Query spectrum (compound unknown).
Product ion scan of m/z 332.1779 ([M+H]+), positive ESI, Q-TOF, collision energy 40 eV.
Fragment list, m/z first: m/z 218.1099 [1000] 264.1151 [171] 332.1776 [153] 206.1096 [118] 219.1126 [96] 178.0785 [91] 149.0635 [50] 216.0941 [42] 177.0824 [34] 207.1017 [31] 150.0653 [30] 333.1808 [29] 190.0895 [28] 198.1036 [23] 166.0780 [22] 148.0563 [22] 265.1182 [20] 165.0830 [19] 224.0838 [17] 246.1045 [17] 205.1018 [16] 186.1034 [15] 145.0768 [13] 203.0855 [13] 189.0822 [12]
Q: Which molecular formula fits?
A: C18H22FN3O2
Q: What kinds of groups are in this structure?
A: amide, benzene ring, pyrazole, aryl fluoride
Q: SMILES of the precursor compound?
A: Cc1cc(C)n(-c2ccc(NC(=O)COC3CCCC3)cc2F)n1
